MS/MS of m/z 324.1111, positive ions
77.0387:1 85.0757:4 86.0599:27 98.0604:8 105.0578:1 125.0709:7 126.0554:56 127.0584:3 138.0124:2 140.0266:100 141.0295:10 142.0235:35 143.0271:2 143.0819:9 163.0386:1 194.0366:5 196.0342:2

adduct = [M+H]+
formula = C15H18ClN3O3
fragments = 194.0366 C10H9ClNO+, 143.0819 C6H11N2O2+, 140.0266 C7H7ClN+, 126.0554 C6H8NO2+, 125.0709 C6H9N2O+, 98.0604 C5H8NO+, 86.0599 C4H8NO+, 85.0757 C4H9N2+
smiles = CC(=O)NCCNC(=O)C1CC(=O)N(c2cccc(Cl)c2)C1
name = N-(2-{[1-(3-chlorophenyl)-5-oxopyrrolidin-3-yl]formamido}ethyl)acetamide
instrument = Bruker timsTOF Pro 2
collision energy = 40 eV
ccs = 168.4
